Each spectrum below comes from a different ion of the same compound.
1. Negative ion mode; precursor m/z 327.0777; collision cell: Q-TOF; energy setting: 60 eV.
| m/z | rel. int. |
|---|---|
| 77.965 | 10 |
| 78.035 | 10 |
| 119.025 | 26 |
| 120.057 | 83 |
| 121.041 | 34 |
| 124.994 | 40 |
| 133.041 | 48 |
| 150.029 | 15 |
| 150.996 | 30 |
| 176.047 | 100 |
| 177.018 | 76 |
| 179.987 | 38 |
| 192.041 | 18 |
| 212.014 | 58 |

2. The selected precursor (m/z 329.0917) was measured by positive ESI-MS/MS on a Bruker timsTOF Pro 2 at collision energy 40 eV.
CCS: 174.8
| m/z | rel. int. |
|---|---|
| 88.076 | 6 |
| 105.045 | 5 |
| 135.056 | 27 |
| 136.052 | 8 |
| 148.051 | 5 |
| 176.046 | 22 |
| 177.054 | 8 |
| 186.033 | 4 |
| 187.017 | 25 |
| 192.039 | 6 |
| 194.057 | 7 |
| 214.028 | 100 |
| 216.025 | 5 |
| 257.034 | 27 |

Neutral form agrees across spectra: 328.0850 from 327.0777 as [M-H]-, 328.0844 from 329.0917 as [M+H]+.
Question: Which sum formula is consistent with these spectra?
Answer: C12H16N4O5S
Question: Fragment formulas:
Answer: from the [M+H]+ precursor, 257.034 C8H9N4O4S+, 214.028 C7H8N3O3S+, 176.046 C8H6N3O2+, 148.051 C7H6N3O+, 88.076 C4H10NO+
Question: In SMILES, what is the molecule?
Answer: CCC(CO)NS(=O)(=O)c1cnc2c(c1)c(=O)[nH]c(=O)n2C
